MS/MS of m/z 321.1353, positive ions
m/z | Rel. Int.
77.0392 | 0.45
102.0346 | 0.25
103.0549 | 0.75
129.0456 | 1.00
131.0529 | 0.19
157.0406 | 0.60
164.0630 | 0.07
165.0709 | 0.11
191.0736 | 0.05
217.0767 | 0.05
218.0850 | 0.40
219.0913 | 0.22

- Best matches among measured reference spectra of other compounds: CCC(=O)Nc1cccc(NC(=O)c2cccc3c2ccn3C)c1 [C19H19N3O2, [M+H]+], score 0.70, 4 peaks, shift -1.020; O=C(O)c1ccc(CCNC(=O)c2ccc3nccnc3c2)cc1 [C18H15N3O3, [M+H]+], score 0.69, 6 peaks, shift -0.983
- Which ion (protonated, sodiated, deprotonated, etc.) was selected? [M+H]+
- Best-fit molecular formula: C18H16N4O2
- Which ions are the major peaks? 157.0406 C9H5N2O+; 129.0456 C8H5N2+; 103.0549 C8H7+; 102.0346 C7H4N+; 77.0392 C6H5+
- What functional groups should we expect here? amide; benzene ring
- Propose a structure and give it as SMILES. NC(=O)c1cccc(CCNC(=O)c2ccc3nccnc3c2)c1
- Identity: N-[2-(3-carbamoylphenyl)ethyl]quinoxaline-6-carboxamide
- Instrument: Bruker timsTOF Pro 2
- CE: 60 eV
- Collision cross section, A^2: 171.4
